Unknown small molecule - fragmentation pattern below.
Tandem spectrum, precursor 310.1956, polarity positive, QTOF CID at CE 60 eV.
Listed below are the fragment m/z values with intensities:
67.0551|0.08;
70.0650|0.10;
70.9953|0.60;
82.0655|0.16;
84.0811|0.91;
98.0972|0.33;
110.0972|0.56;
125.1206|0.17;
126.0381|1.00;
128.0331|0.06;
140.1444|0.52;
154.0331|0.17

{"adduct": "[M+H]+", "formula": "C16H27N3OS", "groups": "amide, tertiary amine, piperidine, thiazole", "name": "2-(2-ethyl-1,3-thiazol-4-yl)-N-[1-(2-methylpropyl)piperidin-4-yl]acetamide", "smiles": "CCc1nc(CC(=O)NC2CCN(CC(C)C)CC2)cs1"}
